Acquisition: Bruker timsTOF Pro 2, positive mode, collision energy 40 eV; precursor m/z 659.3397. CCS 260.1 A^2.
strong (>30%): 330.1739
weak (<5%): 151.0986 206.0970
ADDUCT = [2M+H]+
NEUTRAL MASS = 329.1652
FORMULA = C17H20FN5O
SMILES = Cc1nnc2n1CC(C(=O)N1CCc3c(F)cccc3C1)N(C)C2
NAME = 2-{3,7-dimethyl-5H,6H,7H,8H-[1,2,4]triazolo[4,3-a]pyrazine-6-carbonyl}-5-fluoro-1,2,3,4-tetrahydroisoquinoline
